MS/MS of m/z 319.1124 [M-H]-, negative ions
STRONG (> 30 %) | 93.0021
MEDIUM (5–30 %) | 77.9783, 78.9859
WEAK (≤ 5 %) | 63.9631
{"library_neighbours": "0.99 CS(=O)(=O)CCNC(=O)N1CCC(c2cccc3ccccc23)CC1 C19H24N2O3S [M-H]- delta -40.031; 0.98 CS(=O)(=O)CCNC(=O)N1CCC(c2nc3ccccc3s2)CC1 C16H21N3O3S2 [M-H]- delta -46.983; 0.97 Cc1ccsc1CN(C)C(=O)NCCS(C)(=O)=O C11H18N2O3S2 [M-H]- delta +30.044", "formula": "C16H20N2O3S", "fragments": "93.0021 C2H5O2S-; 78.9859 CH3O2S-; 77.9783 CH2O2S-", "smiles": "CN(Cc1cccc2ccccc12)C(=O)NCCS(C)(=O)=O", "instrument": "Bruker timsTOF Pro 2", "collision_energy": "40 eV", "ccs": "177.1"}
